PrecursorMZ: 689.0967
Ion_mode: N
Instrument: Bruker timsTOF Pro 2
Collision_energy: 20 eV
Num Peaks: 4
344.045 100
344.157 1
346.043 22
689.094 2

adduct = [2M-H]-
formula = C16H12ClN3O4
precursor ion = C32H23Cl2N6O8-
fragments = 344.045 C16H11ClN3O4-
